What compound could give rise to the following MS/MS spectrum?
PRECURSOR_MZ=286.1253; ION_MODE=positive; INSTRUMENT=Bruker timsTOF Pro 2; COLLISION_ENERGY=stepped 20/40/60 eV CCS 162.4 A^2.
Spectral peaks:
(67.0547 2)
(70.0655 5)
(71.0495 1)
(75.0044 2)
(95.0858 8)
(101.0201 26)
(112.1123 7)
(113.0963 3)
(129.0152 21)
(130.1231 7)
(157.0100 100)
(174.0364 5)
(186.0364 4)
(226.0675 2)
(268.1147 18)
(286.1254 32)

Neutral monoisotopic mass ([M+H]+): 286.1253 - 1.0073 = 285.1180 Da
We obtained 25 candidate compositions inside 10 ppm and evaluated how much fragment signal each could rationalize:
C9H23N3O3S2 -0.2 ppm, 82%
C7H17F2N7OS -1.1 ppm, 89%
C14H17F2NO3 +1.3 ppm, 100%
C8H19N3O8 +2.8 ppm, 72%
C9H18ClF2N5O +4.3 ppm, 78%
Best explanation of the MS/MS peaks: C14H17F2NO3 (+1.3 ppm, RDBE 6).
Reading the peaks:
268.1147 C14H16F2NO2+, loss of water (H2O)
157.0100 C7H3F2O2+, loss of C7H15NO
129.0152 C6H3F2O+, loss of C8H15NO2
101.0201 C5H3F2+, loss of C9H15NO3
95.0858 C7H11+, loss of C7H7F2NO3
The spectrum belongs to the C14H17F2NO3 compound O=C(c1cc(F)c(O)c(F)c1)N1CCCC1CCCO.
